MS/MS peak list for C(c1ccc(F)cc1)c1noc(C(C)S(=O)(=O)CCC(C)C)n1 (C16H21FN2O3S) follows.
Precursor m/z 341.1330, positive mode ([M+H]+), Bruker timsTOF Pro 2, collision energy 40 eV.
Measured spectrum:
strong (>30%): 109.045 150.060
medium (5-30%): 124.056 177.083
weak (<5%): 206.086 83.030 149.052 135.049 122.040 205.078
CCS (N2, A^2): 179.5
